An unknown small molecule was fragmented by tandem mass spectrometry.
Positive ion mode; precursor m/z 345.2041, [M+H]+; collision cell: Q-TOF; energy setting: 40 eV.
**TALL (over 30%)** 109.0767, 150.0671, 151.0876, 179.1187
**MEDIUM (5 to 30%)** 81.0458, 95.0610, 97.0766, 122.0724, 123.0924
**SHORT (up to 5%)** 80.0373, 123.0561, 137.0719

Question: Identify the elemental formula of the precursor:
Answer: C17H25N6O2+
Question: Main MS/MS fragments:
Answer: 179.1187 C10H15N2O+, 150.0671 C7H8N3O+, 109.0767 C6H9N2+
Question: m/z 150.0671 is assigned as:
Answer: C7H8N3O+
Question: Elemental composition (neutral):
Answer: C17H24N6O2
Question: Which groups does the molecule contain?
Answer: amide; aniline nitrogen; pyrazole
Question: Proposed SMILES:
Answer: CCn1cc(C2OCCCC2NC(=O)c2cnc(N(C)C)cn2)cn1
